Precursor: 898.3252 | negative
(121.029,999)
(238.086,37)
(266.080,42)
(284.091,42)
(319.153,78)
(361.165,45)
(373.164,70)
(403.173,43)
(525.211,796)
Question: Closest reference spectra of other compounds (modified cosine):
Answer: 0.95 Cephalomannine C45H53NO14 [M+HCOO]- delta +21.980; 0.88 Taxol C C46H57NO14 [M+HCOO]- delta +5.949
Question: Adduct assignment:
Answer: [M+HCOO]-
Question: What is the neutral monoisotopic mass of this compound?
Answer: 853.3310
Question: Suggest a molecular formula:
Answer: C47H51NO14
Question: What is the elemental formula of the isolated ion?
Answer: C48H52NO16-
Question: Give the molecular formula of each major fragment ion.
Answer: 525.211 C29H33O9-, 319.153 C18H23O5-, 284.091 C16H14NO4-, 266.080 C16H12NO3-, 121.029 C7H5O2-
Question: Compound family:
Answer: Lipids and lipid-like molecules > Prenol lipids > Diterpenoids
Question: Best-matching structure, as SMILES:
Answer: CC(=O)OC1C(=O)C2(C)C(O)CC3OCC3(OC(C)=O)C2C(OC(=O)c2ccccc2)C2(O)CC(OC(=O)C(O)C(NC(=O)c3ccccc3)c3ccccc3)C(C)=C1C2(C)C
Question: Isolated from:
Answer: Taxus cuspidata, Taxus baccata, Taxus brevifolia, Taxus wallichiana and 6 more
Question: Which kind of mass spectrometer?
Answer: Orbitrap ID-X
Question: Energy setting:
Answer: NCE 15%
